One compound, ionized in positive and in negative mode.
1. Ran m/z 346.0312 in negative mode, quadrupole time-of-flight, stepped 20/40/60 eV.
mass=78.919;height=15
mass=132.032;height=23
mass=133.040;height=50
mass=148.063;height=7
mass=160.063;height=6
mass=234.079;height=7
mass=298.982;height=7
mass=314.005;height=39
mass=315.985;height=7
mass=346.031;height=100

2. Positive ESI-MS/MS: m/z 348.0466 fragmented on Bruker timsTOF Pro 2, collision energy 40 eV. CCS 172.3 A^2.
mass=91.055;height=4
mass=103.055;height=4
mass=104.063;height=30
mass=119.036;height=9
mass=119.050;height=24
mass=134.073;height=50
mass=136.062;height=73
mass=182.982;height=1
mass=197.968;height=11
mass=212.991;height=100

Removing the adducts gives 347.0385 from 346.0312 as [M-H]-, 347.0393 from 348.0466 as [M+H]+.
1. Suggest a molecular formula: C14H14BrN5O
2. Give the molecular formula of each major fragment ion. from the [M+H]+ precursor, 212.991 C9H10BrO+, 136.062 C5H6N5+, 119.036 C5H3N4+, 104.063 C8H8+, 103.055 C8H7+
3. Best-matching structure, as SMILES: COc1cc(Br)ccc1C(C)Nc1ncnc2nc[nH]c12
4. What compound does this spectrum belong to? N-[1-(4-bromo-2-methoxyphenyl)ethyl]-7H-purin-6-amine
